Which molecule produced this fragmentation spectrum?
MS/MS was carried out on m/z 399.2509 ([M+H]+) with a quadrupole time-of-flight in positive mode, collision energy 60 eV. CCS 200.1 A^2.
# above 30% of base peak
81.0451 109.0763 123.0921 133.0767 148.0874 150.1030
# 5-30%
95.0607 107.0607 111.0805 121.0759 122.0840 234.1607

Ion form [M+H]+; neutral M computed as 399.2509 - 1.0073 = 398.2436.
Elemental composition C21H30N6O2 (+1.5 ppm, RDBE 10), picked from 53 formulas within 10 ppm.
Identify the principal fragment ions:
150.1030 C8H12N3+, loss of C13H19N3O2
133.0767 C8H9N2+, loss of C13H22N4O2
123.0921 C7H11N2+, loss of C14H20N4O2
109.0763 C6H9N2+, loss of C15H22N4O2
81.0451 C4H5N2+, loss of C17H26N4O2
Q: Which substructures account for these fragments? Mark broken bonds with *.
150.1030 *C1CN(*)CC1c1cncn1C
109.0763 *CC(*)c1cncn1C
ID: CCCC1(C(=O)NC2CN(C(=O)CCc3cn[nH]c3)CC2c2cncn2C)CC1  FORMULA: C21H30N6O2
